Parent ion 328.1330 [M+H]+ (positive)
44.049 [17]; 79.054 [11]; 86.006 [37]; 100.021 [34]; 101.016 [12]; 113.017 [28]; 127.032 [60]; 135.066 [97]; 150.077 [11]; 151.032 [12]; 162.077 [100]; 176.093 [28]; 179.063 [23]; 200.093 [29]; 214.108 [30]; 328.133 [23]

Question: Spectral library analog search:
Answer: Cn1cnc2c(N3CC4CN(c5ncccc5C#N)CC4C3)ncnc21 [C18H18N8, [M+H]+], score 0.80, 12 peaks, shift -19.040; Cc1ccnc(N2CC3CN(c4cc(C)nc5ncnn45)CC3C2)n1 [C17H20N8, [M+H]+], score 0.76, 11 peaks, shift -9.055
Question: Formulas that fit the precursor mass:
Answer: C15H17N7S (-2.7 ppm), C16H23Cl2N3 (-3.6 ppm), C11H19F6NO3 (-3.6 ppm), C13H26ClNO4S (-4.2 ppm); 28 CHNOPSFCl formulas within 5 ppm
Question: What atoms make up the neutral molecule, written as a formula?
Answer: C15H17N7S
Question: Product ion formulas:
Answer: 214.108 C11H12N5+; 200.093 C10H10N5+; 176.093 C8H10N5+; 162.077 C7H8N5+; 135.066 C6H7N4+; 127.032 C5H7N2S+; 113.017 C4H5N2S+; 86.006 C3H4NS+
Question: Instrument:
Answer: Orbitrap ID-X
Question: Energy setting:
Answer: NCE 60%
